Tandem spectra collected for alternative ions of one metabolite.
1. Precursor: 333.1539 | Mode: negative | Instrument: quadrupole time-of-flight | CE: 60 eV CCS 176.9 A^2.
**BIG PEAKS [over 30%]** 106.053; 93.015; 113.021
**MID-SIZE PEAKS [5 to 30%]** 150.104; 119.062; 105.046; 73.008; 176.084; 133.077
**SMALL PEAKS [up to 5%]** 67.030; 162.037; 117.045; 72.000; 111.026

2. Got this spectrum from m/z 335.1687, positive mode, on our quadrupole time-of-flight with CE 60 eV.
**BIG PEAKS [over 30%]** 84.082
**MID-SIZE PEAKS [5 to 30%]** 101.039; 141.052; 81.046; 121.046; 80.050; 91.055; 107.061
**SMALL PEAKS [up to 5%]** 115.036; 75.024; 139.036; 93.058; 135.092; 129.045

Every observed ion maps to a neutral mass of 334.1612 from 333.1539 as [M-H]-; 334.1614 from 335.1687 as [M+H]+.
- State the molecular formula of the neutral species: C17H20F2N4O
- Assign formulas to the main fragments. from the [M-H]- precursor, 150.104 C8H12N3-; 119.062 C7H7N2-; 113.021 C6H3F2-; 106.053 C6H6N2-; 93.015 C6H2F-
- What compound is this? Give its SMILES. CC(NC(=O)N1CCCCC1c1cn[nH]c1)c1cccc(F)c1F
